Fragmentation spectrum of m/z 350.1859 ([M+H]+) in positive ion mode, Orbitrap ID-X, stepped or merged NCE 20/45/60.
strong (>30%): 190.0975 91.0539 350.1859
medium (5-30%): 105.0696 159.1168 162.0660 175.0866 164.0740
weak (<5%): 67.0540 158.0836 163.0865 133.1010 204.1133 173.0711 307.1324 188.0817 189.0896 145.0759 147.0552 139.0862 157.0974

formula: C21H23N3O2
smiles: Cc1cc(=O)c(-c2noc(C(c3ccccc3)C(C)C)n2)c2n1CCC2
